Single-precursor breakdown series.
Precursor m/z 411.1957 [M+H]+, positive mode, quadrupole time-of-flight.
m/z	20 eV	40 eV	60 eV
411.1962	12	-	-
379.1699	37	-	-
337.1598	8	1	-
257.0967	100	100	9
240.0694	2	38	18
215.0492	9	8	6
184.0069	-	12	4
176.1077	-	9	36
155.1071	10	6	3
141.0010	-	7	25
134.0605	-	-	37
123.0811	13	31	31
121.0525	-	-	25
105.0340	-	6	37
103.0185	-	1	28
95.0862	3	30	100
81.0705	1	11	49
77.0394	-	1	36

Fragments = 379.1699 C19H27N2O4S+; 240.0694 C11H14NO3S+; 184.0069 C7H6NO3S+; 176.1077 C11H14NO+; 141.0010 C6H5O2S+; 134.0605 C8H8NO+; 123.0811 C8H11O+; 121.0525 C7H7NO+
Formula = C20H30N2O5S
Smiles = COC(=O)CC1(NC(=O)c2ccc(S(=O)(=O)N(C)C(C)C)cc2)CCCCC1
